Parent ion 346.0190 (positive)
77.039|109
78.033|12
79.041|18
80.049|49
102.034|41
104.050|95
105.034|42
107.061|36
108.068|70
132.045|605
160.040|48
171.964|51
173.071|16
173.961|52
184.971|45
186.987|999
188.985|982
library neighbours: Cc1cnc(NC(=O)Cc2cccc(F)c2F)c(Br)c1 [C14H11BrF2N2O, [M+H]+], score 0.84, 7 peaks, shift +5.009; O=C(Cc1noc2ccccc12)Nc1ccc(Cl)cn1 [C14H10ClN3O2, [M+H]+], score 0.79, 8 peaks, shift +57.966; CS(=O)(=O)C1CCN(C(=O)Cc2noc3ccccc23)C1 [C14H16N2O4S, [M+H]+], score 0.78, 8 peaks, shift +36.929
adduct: [M+H]+
neutral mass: 345.0113
formula: C15H12BrN3O2
fragments: 186.987 C6H8BrN2+, 132.045 C8H6NO+, 108.068 C6H8N2+, 104.050 C7H6N+, 77.039 C6H5+
smiles: CN(C(=O)Cc1noc2ccccc12)c1ncccc1Br
instrument: Bruker timsTOF Pro 2
collision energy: 40 eV
ccs: 165.6
